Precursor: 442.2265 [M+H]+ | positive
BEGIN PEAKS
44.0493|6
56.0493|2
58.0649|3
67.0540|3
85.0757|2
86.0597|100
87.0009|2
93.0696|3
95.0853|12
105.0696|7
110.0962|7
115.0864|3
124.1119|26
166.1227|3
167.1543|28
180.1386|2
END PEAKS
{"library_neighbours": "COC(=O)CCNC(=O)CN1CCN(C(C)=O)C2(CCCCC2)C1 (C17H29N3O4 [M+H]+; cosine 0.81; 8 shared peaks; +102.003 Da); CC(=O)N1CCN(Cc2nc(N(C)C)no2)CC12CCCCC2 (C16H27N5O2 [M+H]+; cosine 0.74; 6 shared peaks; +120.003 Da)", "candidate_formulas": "C11H31F3N9O4P (+0.8 ppm), C23H31N5O2S (-1.4 ppm), C24H32N3O3P (+2.5 ppm), C19H33F2NO8 (+4.1 ppm); 51 CHNOPSFCl formulas within 5 ppm", "formula": "C23H31N5O2S", "fragments": "167.1543 C10H19N2+, 124.1119 C8H14N+, 86.0597 C4H8NO+", "smiles": "CC(=O)N1CCN(Cc2nnc(C(=O)NCc3ccc(C)cc3)s2)CC12CCCCC2", "instrument": "Orbitrap ID-X", "collision_energy": "NCE 60"}
